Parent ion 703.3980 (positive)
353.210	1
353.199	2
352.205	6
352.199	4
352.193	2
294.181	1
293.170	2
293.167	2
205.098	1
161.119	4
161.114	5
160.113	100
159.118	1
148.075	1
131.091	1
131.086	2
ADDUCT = [2M+H]+
NEUTRAL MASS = 351.1947
FORMULA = C21H25N3O2
RDBE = 11
GROUPS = amide; tertiary amine; benzene ring; pyrrolidine
SMILES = C(NC(=O)CN1CCC(c2ccccc2)C1)(C(=O)NC)c1ccccc1
INSTRUMENT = Bruker timsTOF Pro 2
COLLISION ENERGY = 60 eV
